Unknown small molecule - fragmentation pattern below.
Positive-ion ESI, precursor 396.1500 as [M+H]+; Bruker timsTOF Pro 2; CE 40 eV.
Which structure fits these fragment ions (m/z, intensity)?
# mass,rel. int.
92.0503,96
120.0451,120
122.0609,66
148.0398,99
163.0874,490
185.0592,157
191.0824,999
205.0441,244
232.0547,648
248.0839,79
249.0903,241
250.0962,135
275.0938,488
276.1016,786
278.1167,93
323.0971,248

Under [M+H]+, neutral M equals 396.1500 - 1.0073 = 395.1427 Da.
Of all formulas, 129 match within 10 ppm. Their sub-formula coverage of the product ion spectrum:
C15H16F3N9O -0.7 ppm, 98%
C17H19F6N3O -1.3 ppm, 98%
C20H21N5O2S +2.9 ppm, 100%
Given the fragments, C20H21N5O2S is the most plausible formula (+2.9 ppm; RDBE 13).
Annotated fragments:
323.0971 C17H15N4OS+, loss of C3H7NO
275.0938 C16H11N4O+, loss of C4H11NOS
232.0547 C11H10N3OS+, loss of C9H12N2O
191.0824 C10H11N2O2+, loss of C10H11N3S
163.0874 C9H11N2O+, loss of C11H11N3OS
148.0398 C8H6NO2+, loss of C12H16N4S
120.0451 C7H6NO+, loss of C13H16N4OS
Formula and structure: C20H21N5O2S; CSc1cnn(-c2ccccc2)c1NC(=O)c1ccc(C(=O)N(C)C)nc1C
